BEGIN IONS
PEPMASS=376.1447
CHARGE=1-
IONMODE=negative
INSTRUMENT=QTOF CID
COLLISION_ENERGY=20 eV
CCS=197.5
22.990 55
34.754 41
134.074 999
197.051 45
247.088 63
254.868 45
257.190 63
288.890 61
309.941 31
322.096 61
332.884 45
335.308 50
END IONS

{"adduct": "[M-H]-", "formula": "C17H23N5O3S", "groups": "amide; sulfonamide; benzene ring; piperidine", "smiles": "O=C(NCCCn1ccnn1)c1cccc(S(=O)(=O)N2CCCCC2)c1"}
